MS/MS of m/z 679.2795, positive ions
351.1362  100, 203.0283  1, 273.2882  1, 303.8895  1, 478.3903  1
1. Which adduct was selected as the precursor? [2M+Na]+
2. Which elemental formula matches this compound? C15H24N2O4S
3. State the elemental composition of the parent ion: C30H48N4NaO8S2+
4. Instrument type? Bruker timsTOF Pro 2
5. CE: 40 eV
6. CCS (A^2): 251.0
